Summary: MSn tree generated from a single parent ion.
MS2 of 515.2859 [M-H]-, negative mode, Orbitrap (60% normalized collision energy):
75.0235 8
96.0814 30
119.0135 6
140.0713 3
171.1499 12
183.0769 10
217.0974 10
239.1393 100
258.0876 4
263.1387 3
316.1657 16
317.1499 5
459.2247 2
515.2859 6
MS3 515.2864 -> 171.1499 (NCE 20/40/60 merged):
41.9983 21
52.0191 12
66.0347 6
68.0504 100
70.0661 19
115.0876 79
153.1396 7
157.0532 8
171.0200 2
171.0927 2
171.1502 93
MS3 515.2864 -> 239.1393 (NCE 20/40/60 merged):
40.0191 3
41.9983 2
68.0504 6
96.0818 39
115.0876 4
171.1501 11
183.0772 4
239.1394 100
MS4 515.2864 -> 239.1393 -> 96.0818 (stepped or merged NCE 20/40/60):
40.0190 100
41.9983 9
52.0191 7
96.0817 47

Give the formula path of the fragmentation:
C27H39N4O6- -(C18H20N2O5)-> C9H19N2O-
C27H39N4O6- -(C15H20N2O3)-> C12H19N2O3- -(C6H9NO3)-> C6H10N-
Elemental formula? C27H40N4O6. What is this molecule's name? DiBAC4(3). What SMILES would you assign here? CCCCN1C(=O)C(=CC=CC2C(=O)N(CCCC)C(=O)N(CCCC)C2=O)C(=O)N(CCCC)C1=O.
